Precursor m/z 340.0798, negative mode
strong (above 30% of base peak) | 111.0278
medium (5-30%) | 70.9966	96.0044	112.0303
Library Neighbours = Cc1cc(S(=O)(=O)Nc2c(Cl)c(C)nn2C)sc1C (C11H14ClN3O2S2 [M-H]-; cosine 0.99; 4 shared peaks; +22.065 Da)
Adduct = [M-H]-
Formula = C14H19N3O3S2
Precursor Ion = C14H18N3O3S2-
Smiles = Cc1cc(S(=O)(=O)Nc2cc(C3CCOCC3)[nH]n2)sc1C
Instrument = Bruker timsTOF Pro 2
Collision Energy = 60 eV
Ccs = 183.2
